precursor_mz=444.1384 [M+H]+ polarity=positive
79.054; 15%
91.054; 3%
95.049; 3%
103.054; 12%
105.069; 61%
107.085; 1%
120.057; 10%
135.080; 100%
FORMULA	C25H21N3O3S
PRECURSOR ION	C25H22N3O3S+
DIAGNOSTIC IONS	91.054 = benzyl/tropylium
SMILES	c12c(=O)c3ccccc3n(C)c1nc(-c1cccs1)n(CCc1ccc(OC)cc1)c2=O
INSTRUMENT	Orbitrap ID-X
COLLISION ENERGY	NCE 60
